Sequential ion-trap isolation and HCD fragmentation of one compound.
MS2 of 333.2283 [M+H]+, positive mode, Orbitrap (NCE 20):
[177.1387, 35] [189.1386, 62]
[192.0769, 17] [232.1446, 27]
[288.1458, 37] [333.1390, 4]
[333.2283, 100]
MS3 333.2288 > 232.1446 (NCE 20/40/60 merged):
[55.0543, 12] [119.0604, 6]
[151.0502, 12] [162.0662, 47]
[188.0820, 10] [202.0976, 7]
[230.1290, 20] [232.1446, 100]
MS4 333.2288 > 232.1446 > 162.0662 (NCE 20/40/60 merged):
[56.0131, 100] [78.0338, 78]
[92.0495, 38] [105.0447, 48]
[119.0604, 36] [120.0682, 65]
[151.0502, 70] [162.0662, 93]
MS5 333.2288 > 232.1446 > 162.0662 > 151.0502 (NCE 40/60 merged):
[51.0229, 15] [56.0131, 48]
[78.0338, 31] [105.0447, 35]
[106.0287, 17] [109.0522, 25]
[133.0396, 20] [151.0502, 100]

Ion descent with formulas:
C18H29N4O2+ -(C5H11NO)-> C13H18N3O+ -(C5H10)-> C8H8N3O+
Question: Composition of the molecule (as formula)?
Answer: C18H28N4O2
Question: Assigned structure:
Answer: CC1CCN(c2ccc(CNC(=O)N3CCC(O)CC3)cn2)CC1
